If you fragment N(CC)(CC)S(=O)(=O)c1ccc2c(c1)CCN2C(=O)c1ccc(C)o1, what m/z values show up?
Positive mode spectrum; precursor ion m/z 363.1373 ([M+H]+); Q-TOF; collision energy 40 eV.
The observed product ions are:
109.029,100% 118.065,5% 146.060,3% 226.087,21% 227.093,11%
Ion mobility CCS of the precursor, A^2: 190.0
